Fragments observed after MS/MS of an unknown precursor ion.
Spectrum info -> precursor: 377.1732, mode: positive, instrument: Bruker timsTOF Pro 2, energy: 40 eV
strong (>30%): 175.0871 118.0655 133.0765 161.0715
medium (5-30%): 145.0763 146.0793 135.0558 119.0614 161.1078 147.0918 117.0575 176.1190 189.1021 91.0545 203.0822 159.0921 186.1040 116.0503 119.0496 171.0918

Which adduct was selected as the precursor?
[M+H]+
Anyone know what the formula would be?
C20H20N6O2
Name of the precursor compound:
3,3-dimethyl-4-{2-[5-(2-methylphenyl)-2H-1,2,3,4-tetrazol-2-yl]acetyl}-1,2,3,4-tetrahydroquinoxalin-2-one
Tentative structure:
Cc1ccccc1-c1nnn(CC(=O)N2c3ccccc3NC(=O)C2(C)C)n1
